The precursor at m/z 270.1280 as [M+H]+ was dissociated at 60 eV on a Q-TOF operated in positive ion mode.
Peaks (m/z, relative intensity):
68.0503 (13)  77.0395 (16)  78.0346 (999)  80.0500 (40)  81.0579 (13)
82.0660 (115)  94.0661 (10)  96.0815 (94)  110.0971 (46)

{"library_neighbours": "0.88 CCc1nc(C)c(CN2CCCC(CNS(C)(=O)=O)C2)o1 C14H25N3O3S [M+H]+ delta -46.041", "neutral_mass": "269.1198", "formula": "C12H19N3O2S", "smiles": "O=S(=O)(c1cccnc1)N1CCCC(C(C)N)C1"}
